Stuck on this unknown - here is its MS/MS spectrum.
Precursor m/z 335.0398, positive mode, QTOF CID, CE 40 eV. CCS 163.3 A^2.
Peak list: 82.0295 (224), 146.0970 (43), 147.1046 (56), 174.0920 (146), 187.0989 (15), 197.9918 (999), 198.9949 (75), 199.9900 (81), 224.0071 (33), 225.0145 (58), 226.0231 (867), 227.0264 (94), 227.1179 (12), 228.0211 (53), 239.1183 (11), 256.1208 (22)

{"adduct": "[M+H]+", "formula": "C15H15BrN2O2", "smiles": "C1CCc2cc(C)cc(Br)c2N1C(=O)Cc1ccon1"}
